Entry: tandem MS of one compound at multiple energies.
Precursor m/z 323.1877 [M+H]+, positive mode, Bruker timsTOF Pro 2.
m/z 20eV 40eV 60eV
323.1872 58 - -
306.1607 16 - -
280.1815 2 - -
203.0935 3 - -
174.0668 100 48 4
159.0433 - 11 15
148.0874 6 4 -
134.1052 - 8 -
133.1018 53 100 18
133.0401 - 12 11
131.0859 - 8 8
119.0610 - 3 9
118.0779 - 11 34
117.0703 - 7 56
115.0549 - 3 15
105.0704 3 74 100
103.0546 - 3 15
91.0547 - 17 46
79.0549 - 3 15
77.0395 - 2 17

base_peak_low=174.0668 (C9H8N3O+); base_peak_high=105.0704 (C8H9+)
Q: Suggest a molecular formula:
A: C19H22N4O
Q: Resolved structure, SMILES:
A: CC(C)c1ccc(CNC(=O)c2c[nH]cc2-c2cnn(C)c2)cc1
